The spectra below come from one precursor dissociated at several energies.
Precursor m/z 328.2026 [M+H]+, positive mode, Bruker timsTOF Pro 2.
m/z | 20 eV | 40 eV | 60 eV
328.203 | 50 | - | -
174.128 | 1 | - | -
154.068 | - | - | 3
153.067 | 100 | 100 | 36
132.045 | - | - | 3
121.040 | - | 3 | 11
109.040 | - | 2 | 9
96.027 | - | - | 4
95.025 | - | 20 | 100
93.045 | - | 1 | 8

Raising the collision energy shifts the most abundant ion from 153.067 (C7H9N2O2+) to 95.025 (C4H3N2O+).
1. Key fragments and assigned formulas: 153.067 C7H9N2O2+, 121.040 C6H5N2O+, 95.025 C4H3N2O+
2. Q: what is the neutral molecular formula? C19H25N3O2
3. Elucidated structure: COCCn1ccc(C(=O)N2c3ccccc3CCC2C(C)C)n1
